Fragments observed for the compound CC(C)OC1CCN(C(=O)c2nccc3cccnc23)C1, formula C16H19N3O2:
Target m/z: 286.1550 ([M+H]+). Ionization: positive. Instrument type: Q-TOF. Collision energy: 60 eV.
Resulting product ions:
strong (>30%): 129.0451 102.0342
medium (5-30%): 131.0609
weak (<5%): 75.0229 104.0496
Collision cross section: 165.6
